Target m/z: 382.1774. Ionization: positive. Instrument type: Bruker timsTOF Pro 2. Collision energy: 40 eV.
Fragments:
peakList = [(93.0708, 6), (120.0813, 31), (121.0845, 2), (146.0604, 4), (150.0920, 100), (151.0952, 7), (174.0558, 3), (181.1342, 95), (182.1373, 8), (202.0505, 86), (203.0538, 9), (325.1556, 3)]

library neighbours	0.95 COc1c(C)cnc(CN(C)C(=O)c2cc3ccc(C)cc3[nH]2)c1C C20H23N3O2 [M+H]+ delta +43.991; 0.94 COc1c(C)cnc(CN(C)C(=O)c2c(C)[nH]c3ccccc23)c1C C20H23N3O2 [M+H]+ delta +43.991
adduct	[M+H]+
neutral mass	381.1689
formula	C21H23N3O4
fragments	202.0505 C11H8NO3+, 181.1342 C10H17N2O+, 150.0920 C9H12NO+
smiles	COc1ccc2c(O)c(C(=O)N(C)Cc3ncc(C)c(OC)c3C)cnc2c1
